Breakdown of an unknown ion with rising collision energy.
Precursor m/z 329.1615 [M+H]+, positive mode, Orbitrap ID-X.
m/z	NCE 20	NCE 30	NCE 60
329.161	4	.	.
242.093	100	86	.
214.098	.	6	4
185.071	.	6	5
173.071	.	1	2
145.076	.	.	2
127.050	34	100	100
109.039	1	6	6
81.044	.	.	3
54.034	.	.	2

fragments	242.093 C13H12N3O2+
formula	C17H20N4O3
smiles	Cc1ccc(NC(=O)c2cn(C)cn2)cc1C(=O)N1CCOCC1
